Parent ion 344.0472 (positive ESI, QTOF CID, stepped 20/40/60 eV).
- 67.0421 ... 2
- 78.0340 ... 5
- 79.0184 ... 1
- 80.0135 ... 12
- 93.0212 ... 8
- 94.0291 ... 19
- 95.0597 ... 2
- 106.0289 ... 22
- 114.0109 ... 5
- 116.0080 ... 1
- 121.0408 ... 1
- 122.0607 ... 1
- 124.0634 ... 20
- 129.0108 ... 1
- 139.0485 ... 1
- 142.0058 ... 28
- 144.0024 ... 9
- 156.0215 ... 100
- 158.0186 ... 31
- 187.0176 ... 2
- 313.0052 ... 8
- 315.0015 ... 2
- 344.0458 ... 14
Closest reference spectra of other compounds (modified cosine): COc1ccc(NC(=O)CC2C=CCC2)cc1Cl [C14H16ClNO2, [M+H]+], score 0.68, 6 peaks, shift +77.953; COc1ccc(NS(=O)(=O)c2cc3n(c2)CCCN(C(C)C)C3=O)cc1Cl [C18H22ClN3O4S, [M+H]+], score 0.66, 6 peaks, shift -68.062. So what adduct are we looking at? [M+H]+. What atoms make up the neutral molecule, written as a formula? C13H14ClN3O4S. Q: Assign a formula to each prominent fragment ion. 313.0052 C12H10ClN2O4S+, 156.0215 C7H7ClNO+, 142.0058 C6H5ClNO+, 106.0289 C6H4NO+, 94.0291 C5H4NO+. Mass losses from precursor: CH5N (methylamine) to 313.0052. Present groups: amide, methoxy, aniline nitrogen, sulfonamide, benzene ring, aryl chloride. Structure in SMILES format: CNC(=O)c1cc(S(=O)(=O)Nc2ccc(OC)c(Cl)c2)c[nH]1.
